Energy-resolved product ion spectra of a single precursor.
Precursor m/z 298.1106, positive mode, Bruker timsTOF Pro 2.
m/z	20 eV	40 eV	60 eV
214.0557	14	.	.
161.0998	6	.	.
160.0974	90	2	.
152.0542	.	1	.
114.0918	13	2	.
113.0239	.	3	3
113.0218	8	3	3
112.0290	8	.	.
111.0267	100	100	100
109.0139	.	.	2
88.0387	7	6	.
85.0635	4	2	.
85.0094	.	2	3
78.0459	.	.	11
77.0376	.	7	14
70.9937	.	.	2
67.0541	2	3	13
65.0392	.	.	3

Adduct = [M+H]+
Fragments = 214.0557 C9H12NO3S+, 160.0974 C7H14NO3+, 114.0918 C6H12NO+, 111.0267 C6H7S+, 67.0541 C5H7+
Formula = C14H19NO4S
Smiles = CC(C(=O)N(CC(=O)O)C1CCOCC1)c1cccs1
